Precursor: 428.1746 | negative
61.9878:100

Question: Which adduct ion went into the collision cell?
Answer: [M+Cl]-
Question: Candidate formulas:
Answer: C23H27N3O3 (-0.1 ppm), C12H29F2N5O7 (+4.3 ppm), C21H32NO4P (-4.3 ppm), C13H28FN9O2S (-4.8 ppm), C22H32ClNO3 (-4.8 ppm); 31 CHNOPSFCl formulas within 5 ppm
Question: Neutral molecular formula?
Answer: C23H27N3O3
Question: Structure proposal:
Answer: CC(C(=O)NCc1ccc(C(=O)N2CCOCC2)cc1)N1CCc2ccccc21
Question: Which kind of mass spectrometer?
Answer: Orbitrap ID-X
Question: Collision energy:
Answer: NCE 15%
